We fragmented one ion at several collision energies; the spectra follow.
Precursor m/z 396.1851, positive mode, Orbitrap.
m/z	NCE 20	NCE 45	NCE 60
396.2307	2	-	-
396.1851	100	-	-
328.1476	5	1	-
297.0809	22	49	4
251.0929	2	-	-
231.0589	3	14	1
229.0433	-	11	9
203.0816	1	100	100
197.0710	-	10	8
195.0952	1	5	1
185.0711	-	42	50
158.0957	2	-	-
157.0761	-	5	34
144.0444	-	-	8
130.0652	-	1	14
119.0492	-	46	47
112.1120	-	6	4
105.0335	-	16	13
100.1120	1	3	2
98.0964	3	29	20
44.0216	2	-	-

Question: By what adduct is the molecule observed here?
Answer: [M+H]+
Question: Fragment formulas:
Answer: 297.0809 C15H13N4OS+, 231.0589 C12H11N2OS+, 229.0433 C12H9N2OS+, 185.0711 C11H9N2O+, 157.0761 C10H9N2+, 119.0492 C8H7O+, 105.0335 C7H5O+, 98.0964 C6H12N+
Question: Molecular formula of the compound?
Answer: C21H25N5OS
Question: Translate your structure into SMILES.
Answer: c1nccn1Cc1cccc(C(=O)Nc2nc(CN3CCCC(C)C3)cs2)c1
